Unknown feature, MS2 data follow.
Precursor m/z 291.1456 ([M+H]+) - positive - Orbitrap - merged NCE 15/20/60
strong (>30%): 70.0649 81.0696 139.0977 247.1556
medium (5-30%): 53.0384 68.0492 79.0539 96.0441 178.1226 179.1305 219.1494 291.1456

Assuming [M+H]+, what neutral mass results? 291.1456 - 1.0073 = 290.1383 Da.
Q: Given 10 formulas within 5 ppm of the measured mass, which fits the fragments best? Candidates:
C14H18N4O3 +1.5 ppm, 100%
C12H20F2N4S +2.2 ppm, 75%
C11H19FN4O4 -2.4 ppm, 97%
C9H19ClN8O +4.4 ppm, 82%
Fragment-based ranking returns C14H18N4O3; error = +1.5 ppm, RDBE = 8.
Fragment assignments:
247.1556 C13H19N4O+, loss of carbon dioxide (CO2)
179.1305 C11H17NO+, loss of C3H2N3O2
178.1226 C11H16NO+, loss of C3H3N3O2
139.0977 C6H11N4+, loss of C8H8O3
81.0696 C6H9+, loss of C8H10N4O3
79.0539 C6H7+, loss of C8H12N4O3
70.0649 C4H8N+, loss of C10H11N3O3; pyrrolinium (proline/pyrrolidine immonium)
Product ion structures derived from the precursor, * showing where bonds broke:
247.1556 *c1cn(C2CCN(C(=O)C3CC=CCC3)C2)nn1
179.1305 *C1CCN(C(=O)C2CC=CCC2)C1
178.1226 *C1CCN(C(=O)C2CC=CCC2)C1
139.0977 *c1cn(C2CCN(*)C2)nn1
Compound: 1-[1-(cyclohex-3-ene-1-carbonyl)pyrrolidin-3-yl]-1H-1,2,3-triazole-4-carboxylic acid. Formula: C14H18N4O3. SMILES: O=C(O)c1cn(C2CCN(C(=O)C3CC=CCC3)C2)nn1.
